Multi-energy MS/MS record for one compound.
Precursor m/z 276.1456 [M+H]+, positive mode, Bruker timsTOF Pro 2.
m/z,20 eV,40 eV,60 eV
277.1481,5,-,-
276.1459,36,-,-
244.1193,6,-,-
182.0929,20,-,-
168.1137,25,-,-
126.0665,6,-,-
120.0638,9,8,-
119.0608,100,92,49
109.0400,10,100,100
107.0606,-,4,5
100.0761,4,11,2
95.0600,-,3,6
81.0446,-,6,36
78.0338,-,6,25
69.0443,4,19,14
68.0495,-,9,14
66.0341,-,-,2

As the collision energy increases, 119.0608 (C7H7N2+) gives way to 109.0400 (C5H5N2O+) as the dominant ion.
- Which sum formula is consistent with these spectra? C13H17N5O2
- Which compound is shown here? 4-[(4R)-2-(1H-imidazol-2-yl)-4-methoxypyrrolidine-1-carbonyl]-2-methyl-1H-imidazole
- Assigned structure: COC1CC(c2ncc[nH]2)N(C(=O)c2c[nH]c(C)n2)C1
